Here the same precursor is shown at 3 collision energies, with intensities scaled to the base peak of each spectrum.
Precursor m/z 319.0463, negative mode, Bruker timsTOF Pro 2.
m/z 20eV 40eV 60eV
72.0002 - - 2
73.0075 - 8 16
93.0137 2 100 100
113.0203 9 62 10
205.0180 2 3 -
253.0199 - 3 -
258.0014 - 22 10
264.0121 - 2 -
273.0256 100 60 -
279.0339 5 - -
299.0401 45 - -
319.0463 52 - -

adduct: [M-H]-
fragments: 299.0401 C14H8FN4OS-, 113.0203 C6H3F2-, 93.0137 C6H2F-, 73.0075 C6H-
formula: C14H10F2N4OS
smiles: Cn1nc(-c2cccs2)nc1NC(=O)c1ccc(F)cc1F
